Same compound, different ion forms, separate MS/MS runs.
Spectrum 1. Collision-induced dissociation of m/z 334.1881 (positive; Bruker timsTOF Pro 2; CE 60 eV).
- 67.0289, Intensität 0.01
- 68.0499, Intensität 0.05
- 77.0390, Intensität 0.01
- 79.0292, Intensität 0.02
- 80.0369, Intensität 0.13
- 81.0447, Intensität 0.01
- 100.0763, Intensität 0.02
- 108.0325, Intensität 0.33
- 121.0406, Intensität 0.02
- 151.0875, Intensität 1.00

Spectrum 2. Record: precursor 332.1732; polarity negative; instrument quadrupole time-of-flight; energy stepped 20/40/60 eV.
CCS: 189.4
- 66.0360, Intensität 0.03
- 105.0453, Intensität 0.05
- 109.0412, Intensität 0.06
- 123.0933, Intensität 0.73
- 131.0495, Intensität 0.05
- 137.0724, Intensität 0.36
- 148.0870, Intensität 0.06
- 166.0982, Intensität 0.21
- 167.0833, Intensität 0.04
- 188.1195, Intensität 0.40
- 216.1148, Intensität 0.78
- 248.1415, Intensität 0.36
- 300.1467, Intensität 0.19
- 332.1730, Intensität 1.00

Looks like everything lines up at 333.1808 from 334.1881 as [M+H]+, 333.1805 from 332.1732 as [M-H]- neutral.
Q: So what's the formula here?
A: C16H23N5O3
Q: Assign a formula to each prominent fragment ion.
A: from the [M-H]- precursor, 248.1415 C13H18N3O2-, 216.1148 C12H14N3O-, 188.1195 C11H14N3-, 137.0724 C7H9N2O-, 123.0933 C7H11N2-
Q: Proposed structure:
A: COC1CC(c2nc(C)no2)N(C(=O)c2cc(CC(C)C)n[nH]2)C1
